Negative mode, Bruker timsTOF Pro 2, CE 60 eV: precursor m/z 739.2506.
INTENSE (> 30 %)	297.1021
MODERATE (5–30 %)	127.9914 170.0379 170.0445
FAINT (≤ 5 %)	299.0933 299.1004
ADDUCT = [2M-H]-
NEUTRAL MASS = 370.1295
FORMULA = C17H23ClN2O5
FRAGMENTS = 170.0445 C7H8NO4-; 170.0379 C8H9ClNO-; 127.9914 C5H3ClNO-
SMILES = CC(C)Oc1ncc(C(=O)N(CCC(=O)O)C2CCOCC2)cc1Cl
